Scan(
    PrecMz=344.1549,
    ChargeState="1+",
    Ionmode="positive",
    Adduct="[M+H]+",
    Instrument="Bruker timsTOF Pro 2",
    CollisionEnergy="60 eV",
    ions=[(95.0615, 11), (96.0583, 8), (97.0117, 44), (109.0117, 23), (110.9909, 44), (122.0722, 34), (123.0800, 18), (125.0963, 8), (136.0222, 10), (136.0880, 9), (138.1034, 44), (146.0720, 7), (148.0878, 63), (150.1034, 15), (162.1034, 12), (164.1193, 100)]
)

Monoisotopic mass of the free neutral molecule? 343.1467. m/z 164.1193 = C9H14N3+. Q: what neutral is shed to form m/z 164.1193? C8H8N2OS. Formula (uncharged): C17H21N5OS. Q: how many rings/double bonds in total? 10. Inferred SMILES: CC(C)c1nc2n(n1)CC(NCc1cc(-c3cccs3)on1)CC2.
